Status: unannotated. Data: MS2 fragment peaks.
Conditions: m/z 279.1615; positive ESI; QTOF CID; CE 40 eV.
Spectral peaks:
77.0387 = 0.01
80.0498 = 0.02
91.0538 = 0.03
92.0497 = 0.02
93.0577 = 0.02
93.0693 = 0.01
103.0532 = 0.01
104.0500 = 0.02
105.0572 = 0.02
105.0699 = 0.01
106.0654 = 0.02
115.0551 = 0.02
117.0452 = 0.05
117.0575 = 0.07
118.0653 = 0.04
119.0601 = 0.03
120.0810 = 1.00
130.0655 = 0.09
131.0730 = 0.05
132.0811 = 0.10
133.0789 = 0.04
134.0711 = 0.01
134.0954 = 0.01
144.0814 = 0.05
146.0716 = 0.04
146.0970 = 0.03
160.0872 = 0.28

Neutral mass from [M+H]+: 279.1615 - 1.0073 = 278.1542 Da.
Filtering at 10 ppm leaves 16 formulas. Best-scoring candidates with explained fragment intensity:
C14H19FN4O -0.2 ppm, 97%
C16H23ClN2 -2.7 ppm, 83%
C17H18N4 +3.9 ppm, 97%
C7H16F2N10 +5.3 ppm, 91%
C14H22N4S -8.2 ppm, 97%
Equal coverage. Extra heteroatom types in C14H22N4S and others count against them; C17H18N4 stands (+3.9 ppm, RDBE 11).
Consistent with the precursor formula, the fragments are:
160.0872 C9H10N3+, loss of C8H9N
144.0814 C10H10N+, loss of C7H9N3
132.0811 C9H10N+, loss of C8H9N3
130.0655 C9H8N+, loss of C8H11N3
120.0810 C8H10N+, loss of C9H9N3
117.0575 C8H7N+, loss of C9H12N3
117.0452 C7H5N2+, loss of C10H14N2
Suggested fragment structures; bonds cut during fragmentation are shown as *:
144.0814 *CCCC(C*)c1ccncc1
117.0452 *c1ccc(C#N)c(C)n1
Correct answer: Cc1nc(N2CCCC(c3ccncc3)C2)ccc1C#N with formula C17H18N4
